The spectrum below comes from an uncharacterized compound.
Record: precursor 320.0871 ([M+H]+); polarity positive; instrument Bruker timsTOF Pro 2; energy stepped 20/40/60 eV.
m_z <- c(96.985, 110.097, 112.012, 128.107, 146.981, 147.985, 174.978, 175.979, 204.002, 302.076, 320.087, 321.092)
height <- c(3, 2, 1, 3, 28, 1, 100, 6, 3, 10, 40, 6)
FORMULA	C14H16ClF2NO3
SMILES	OCCC1CN(C(=O)c2cc(F)c(Cl)cc2F)CC1CO
NAME	2-[1-(4-chloro-2,5-difluorobenzoyl)-4-(hydroxymethyl)pyrrolidin-3-yl]ethan-1-ol
